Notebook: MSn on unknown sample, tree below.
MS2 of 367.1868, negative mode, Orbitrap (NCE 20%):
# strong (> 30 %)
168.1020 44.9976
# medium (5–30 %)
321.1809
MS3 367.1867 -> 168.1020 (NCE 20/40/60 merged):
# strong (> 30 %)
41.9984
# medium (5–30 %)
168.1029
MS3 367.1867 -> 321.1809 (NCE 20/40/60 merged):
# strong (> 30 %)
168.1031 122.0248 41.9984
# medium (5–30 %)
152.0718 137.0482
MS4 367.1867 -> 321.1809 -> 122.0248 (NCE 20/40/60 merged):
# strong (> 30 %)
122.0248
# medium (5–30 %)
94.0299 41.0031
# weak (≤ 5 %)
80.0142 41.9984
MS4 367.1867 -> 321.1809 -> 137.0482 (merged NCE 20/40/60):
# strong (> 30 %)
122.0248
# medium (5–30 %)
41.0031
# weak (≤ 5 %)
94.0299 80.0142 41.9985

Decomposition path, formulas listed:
C18H27N2O6- -(C9H13NO4)-> C9H14NO2-
C18H27N2O6- -(CH2O2)-> C17H25N2O4- -(C10H18NO2)-> C7H7NO2-
adduct: [M+HCOO]-
formula: C17H26N2O4
smiles: COc1ccc(NC(=O)NCC(O)C2CCCCC2)c(OC)c1
name: 1-(2-cyclohexyl-2-hydroxyethyl)-3-(2,4-dimethoxyphenyl)urea
